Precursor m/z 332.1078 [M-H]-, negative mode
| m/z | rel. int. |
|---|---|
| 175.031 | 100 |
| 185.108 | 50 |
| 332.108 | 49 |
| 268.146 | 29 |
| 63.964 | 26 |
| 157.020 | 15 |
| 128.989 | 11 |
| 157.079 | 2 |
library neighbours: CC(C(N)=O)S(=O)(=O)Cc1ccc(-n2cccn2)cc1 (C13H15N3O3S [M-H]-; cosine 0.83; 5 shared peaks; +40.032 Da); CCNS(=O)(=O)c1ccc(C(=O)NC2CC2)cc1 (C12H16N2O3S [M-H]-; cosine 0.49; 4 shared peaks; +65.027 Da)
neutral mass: 333.1147
formula: C16H19N3O3S
precursor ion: C16H18N3O3S-
smiles: CC(C(=O)NC1CC1)S(=O)(=O)Cc1ccc(-n2cccn2)cc1
instrument: Bruker timsTOF Pro 2
collision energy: 20/40/60 eV combined
ccs: 176.9
